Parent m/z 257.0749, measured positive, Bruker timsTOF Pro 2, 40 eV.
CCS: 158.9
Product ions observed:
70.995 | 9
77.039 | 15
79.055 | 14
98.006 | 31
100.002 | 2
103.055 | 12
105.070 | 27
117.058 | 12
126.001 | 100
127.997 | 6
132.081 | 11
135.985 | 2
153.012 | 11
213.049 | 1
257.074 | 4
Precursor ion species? [M+H]+. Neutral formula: C14H12N2OS. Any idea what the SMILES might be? Cc1ccc(C)c(Oc2ncnc3ccsc23)c1.
